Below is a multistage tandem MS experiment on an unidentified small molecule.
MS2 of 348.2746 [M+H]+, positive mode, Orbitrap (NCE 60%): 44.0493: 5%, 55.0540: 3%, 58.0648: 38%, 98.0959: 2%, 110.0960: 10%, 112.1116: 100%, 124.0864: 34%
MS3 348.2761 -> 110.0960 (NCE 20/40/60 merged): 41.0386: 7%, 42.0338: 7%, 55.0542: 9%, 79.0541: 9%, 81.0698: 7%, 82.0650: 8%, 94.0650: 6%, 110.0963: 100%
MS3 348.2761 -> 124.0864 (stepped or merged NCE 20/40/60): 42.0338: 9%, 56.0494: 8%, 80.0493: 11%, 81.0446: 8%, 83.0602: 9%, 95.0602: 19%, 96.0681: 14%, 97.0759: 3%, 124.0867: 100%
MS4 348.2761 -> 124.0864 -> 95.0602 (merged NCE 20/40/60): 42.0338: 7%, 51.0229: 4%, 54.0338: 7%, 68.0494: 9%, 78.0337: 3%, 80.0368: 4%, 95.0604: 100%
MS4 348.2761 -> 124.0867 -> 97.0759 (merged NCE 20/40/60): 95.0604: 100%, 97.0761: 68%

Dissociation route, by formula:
C19H34N5O+ -(C12H22N4O)-> C7H12N+
C19H34N5O+ -(C13H24N2O)-> C6H10N3+ -(CH3N)-> C5H7N2+
C19H34N5O+ -(C13H24N2O)-> C6H10N3+ -(CHN)-> C5H9N2+
Anyone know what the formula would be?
C19H33N5O
Any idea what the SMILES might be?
Cc1cc(NC(=O)CN2CCCC(CN3CCCCCC3)C2)n(C)n1
